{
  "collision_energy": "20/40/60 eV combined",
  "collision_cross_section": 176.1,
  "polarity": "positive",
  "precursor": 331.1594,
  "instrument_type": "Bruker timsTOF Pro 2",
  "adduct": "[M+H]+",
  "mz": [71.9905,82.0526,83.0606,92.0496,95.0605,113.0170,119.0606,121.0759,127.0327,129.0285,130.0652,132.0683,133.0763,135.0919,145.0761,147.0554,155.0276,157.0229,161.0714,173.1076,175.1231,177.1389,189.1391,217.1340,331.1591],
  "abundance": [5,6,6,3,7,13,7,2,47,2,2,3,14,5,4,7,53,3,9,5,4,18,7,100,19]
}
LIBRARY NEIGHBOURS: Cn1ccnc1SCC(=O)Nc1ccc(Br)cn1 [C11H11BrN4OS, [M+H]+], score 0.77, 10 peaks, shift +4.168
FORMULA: C17H22N4OS
FRAGMENTS: 217.1340 C13H17N2O+, 177.1389 C11H17N2+, 155.0276 C6H7N2OS+, 133.0763 C8H9N2+, 127.0327 C5H7N2S+
SMILES: C1CCN(c2ccccc2NC(=O)CSc2nccn2C)CC1
